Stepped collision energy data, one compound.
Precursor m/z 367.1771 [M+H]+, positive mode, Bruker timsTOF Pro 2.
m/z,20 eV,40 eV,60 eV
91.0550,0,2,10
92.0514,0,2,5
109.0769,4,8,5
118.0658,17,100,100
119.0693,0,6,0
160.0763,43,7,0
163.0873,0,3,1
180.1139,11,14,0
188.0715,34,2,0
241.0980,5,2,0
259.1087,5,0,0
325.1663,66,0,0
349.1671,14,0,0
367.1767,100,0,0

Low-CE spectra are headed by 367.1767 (C20H23N4O3+); high-CE spectra are headed by 118.0658 (C8H8N+).
FRAGMENTS	349.1671 C20H21N4O2+, 325.1663 C18H21N4O2+, 188.0715 C11H10NO2+, 180.1139 C9H14N3O+, 160.0763 C10H10NO+, 118.0658 C8H8N+
FORMULA	C20H22N4O3
SMILES	CC(=O)N1c2ccccc2CC1C(=O)NCCC(=O)NCc1cccnc1
NAME	3-{[(2S)-1-acetyl-2,3-dihydro-1H-indol-2-yl]formamido}-N-[(pyridin-3-yl)methyl]propanamide
